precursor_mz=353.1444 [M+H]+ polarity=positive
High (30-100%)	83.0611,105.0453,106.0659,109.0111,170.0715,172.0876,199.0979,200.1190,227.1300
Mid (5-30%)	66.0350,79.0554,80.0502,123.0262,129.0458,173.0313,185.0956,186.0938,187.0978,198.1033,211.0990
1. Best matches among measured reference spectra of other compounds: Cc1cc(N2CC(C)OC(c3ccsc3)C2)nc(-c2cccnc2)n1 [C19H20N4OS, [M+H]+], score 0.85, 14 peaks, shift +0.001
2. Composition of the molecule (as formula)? C19H20N4OS
3. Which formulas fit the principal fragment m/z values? 227.1300 C13H15N4+; 199.0979 C11H11N4+; 172.0876 C10H10N3+; 170.0715 C10H8N3+; 105.0453 C6H5N2+
4. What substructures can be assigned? pyridine, morpholine, thiophene, pyrimidine
5. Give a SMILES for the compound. Cc1cc(N2CC(C)OC(c3ccsc3)C2)nc(-c2ccncc2)n1
6. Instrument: Bruker timsTOF Pro 2
7. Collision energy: 60 eV
